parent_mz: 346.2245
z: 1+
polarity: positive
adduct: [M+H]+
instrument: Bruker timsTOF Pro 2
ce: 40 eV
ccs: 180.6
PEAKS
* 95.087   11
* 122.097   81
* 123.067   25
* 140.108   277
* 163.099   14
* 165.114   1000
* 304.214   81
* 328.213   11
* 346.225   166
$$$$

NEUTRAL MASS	345.2165
PRECURSOR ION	C18H28N5O2+
FRAGMENTS	304.214 C16H26N5O+; 165.114 C8H13N4+; 140.108 C8H14NO+
NEUTRAL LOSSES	C2H2O (ketene) to 304.214
FORMULA	C18H27N5O2
RDBE	8
GROUPS	amide, piperidine, pyrrolidine, pyrimidine
NAME	3-(1-acetylpiperidin-4-yl)-N-[4-(pyrrolidin-1-yl)pyrimidin-5-yl]propanamide
SMILES	CC(=O)N1CCC(CCC(=O)Nc2cncnc2N2CCCC2)CC1
